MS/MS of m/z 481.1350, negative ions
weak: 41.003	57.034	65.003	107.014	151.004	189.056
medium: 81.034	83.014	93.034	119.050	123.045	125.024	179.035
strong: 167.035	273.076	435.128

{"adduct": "[M+HCOO]-", "formula": "C21H24O10", "precursor_ion": "C22H25O12-", "smiles": "O=C(CCc1ccc(O)cc1)c1c(O)cc(O)cc1OC1OC(CO)C(O)C(O)C1O", "name": "Phlorizin", "instrument": "Orbitrap ID-X, MSn scans merged into one pseudo-MS2", "collision_energy": "merged NCE 15/20/40/60"}
